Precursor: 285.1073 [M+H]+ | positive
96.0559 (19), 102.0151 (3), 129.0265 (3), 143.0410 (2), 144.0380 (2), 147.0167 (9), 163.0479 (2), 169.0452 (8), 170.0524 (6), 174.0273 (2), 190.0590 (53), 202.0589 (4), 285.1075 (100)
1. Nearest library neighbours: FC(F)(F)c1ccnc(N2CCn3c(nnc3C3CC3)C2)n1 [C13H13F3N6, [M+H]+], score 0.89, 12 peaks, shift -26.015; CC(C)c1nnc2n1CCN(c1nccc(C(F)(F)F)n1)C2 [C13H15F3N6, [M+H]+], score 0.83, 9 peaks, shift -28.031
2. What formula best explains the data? C11H11F3N6
3. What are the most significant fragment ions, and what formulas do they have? 202.0589 C8H7F3N3+; 190.0590 C7H7F3N3+; 170.0524 C7H6F2N3+; 147.0167 C5H2F3N2+; 96.0559 C4H6N3+
4. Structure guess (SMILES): c1cc(C(F)(F)F)nc(N2CCn3c(C)nnc3C2)n1
5. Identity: 2-{3-methyl-5H,6H,7H,8H-[1,2,4]triazolo[4,3-a]pyrazin-7-yl}-4-(trifluoromethyl)pyrimidine
6. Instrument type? Bruker timsTOF Pro 2
7. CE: 20/40/60 eV combined
8. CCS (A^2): 161.0
